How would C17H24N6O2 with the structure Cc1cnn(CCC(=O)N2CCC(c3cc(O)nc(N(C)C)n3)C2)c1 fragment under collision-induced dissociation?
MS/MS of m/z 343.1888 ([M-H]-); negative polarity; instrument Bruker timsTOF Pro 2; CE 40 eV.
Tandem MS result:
# major (>30%)
207.125 [C10H15N4O-],261.134 [C13H17N4O2-]
# moderate (5-30%)
81.046 [C4H5N2-],164.084 [C8H10N3O-],178.098 [C9H12N3O-],205.110 [C10H13N4O-]
# minor (<5%)
190.096
